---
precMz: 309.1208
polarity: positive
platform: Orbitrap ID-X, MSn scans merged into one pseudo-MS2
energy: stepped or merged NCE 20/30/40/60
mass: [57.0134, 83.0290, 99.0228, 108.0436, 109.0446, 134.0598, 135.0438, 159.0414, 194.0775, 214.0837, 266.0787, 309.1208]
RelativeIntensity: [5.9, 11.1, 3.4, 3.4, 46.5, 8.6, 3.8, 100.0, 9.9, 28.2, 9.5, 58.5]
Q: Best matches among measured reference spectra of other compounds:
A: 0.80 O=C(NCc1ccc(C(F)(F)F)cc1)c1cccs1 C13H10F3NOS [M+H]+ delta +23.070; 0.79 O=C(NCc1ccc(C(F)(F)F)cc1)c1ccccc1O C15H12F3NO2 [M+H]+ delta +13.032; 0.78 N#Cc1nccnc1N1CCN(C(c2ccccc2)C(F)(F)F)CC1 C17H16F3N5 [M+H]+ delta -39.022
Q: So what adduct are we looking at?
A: [M+H]+
Q: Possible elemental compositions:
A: C16H15F3N2O (-0.4 ppm), C11H21N2O6P (-0.6 ppm), C8H19F3N4O3S (+1.7 ppm), C13H25ClN2S2 (-4.0 ppm), C13H16N4O5 (+4.7 ppm); 20 CHNOPSFCl formulas within 5 ppm
Q: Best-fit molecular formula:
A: C16H15F3N2O
Q: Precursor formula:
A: C16H16F3N2O+
Q: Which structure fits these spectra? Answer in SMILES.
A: FC(F)(F)c1ccccc1CN1CC(Oc2ccncc2)C1
Q: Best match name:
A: 4-[(1-{[2-(trifluoromethyl)phenyl]methyl}azetidin-3-yl)oxy]pyridine
